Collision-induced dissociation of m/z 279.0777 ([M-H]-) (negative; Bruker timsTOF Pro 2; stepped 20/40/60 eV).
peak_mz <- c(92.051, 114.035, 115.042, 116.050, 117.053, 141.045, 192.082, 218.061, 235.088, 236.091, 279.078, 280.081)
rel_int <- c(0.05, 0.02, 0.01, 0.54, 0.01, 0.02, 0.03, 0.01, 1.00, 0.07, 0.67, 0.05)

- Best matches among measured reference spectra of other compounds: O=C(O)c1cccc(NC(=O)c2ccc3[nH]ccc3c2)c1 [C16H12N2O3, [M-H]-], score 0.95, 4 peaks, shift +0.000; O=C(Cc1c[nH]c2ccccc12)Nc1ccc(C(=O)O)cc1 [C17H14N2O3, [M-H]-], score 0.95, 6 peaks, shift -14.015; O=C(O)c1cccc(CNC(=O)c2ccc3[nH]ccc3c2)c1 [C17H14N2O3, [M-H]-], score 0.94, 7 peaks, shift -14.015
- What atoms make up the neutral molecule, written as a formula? C16H12N2O3
- Neutral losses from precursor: CO2 (carbon dioxide) to 235.088
- Please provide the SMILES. O=C(O)c1cccc(NC(=O)c2cccc3cc[nH]c23)c1
- Any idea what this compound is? 3-(1H-indole-7-amido)benzoic acid
